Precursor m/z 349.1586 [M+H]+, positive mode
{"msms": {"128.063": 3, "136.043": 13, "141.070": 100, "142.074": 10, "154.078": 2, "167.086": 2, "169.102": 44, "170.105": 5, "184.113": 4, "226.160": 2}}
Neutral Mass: 348.1508
Candidate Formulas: C18H22ClFN4 (-1.1 ppm), C18H24N2O3S (+1.6 ppm), C15H28ClF3OS (+3.4 ppm); 68 CHNOPSFCl formulas within 10 ppm
Formula: C18H24N2O3S
Precursor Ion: C18H25N2O3S+
Smiles: CC(Cc1ccc2ccccc2c1)NC(=O)C(C)(C)NS(C)(=O)=O
Name: 2-methanesulfonamido-2-methyl-N-[1-(naphthalen-2-yl)propan-2-yl]propanamide
Instrument: Bruker timsTOF Pro 2
Collision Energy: 40 eV
Ccs: 176.0
